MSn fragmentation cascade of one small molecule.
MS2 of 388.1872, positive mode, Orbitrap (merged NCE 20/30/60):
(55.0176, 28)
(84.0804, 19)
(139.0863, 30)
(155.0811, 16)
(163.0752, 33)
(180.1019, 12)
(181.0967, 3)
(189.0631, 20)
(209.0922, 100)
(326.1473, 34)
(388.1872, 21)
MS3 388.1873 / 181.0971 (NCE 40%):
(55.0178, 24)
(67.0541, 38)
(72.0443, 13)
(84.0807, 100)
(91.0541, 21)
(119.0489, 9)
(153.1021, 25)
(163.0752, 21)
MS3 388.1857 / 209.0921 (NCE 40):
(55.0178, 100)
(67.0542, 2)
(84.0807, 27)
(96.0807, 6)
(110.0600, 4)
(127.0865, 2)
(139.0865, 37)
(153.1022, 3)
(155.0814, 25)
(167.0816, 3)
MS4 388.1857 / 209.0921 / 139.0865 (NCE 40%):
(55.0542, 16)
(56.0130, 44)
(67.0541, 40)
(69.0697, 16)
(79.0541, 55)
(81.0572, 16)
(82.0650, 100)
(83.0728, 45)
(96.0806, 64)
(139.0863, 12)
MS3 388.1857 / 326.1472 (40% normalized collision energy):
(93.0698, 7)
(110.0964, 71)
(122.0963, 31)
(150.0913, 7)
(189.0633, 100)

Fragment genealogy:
C20H26N3O5+, minus C11H13NO3 gives C9H13N2O2+
C20H26N3O5+, minus C10H13NO2 gives C10H13N2O3+, minus C3H2O2 gives C7H11N2O+
1. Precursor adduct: [M+H]+
2. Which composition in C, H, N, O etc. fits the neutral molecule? C20H25N3O5
3. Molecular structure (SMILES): O=C(CCN1C(=O)NC2(CCCC2)C1=O)NCCc1ccc2c(c1)OCCO2
